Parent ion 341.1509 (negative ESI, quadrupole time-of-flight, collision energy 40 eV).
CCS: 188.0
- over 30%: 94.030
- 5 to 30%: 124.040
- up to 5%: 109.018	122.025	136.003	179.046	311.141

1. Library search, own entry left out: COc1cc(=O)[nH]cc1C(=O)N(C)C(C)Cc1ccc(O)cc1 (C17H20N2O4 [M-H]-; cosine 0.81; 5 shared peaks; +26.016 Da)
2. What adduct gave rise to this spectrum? [M-H]-
3. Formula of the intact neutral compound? C19H22N2O4
4. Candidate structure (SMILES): COc1cc(=O)[nH]cc1C(=O)N1CCCC(CO)(c2ccccc2)C1
